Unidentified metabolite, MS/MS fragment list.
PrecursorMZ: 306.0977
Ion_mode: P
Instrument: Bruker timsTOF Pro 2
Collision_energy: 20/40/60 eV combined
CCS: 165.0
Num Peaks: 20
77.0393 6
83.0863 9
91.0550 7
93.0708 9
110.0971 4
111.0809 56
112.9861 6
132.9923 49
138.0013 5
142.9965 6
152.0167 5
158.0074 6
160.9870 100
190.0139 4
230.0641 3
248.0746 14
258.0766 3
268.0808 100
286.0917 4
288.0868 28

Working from [M+H]+: M = 306.0977 - 1.0073 = 305.0904 Da.
There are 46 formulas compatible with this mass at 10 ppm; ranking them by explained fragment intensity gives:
C13H17F2NO3S +2.3 ppm, 96%
C15H15NO6 +1.6 ppm, 88%
C16H16FNO2S +6.0 ppm, 88%
With C13H17F2NO3S, the peak at m/z 138.0013 becomes C6H4NOS+; with C15H15NO6 it stays unassigned.
Taking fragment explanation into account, C13H17F2NO3S ranks highest (+2.3 ppm; RDBE 5).
Annotated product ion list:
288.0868 C13H16F2NO2S+, loss of water (H2O)
160.9870 C6H3F2OS+, loss of C7H15NO2
158.0074 C6H5FNOS+, loss of C7H13FO2
142.9965 C6H4FOS+, loss of C7H14FNO2
112.9861 C5H2FS+, loss of C8H16FNO3
111.0809 C7H11O+, loss of C6H7F2NO2S
83.0863 C6H11+, loss of C7H7F2NO3S
Bond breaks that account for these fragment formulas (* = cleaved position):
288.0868 *C1(CCNC(=O)c2ccsc2C(F)F)CCCOC1
160.9870 *C(=O)c1ccsc1C(F)F
111.0809 *CCC1(*)CCCOC1
Assigned: 2-(difluoromethyl)-N-[2-(3-hydroxyoxan-3-yl)ethyl]thiophene-3-carboxamide / C13H17F2NO3S / O=C(NCCC1(O)CCCOC1)c1ccsc1C(F)F
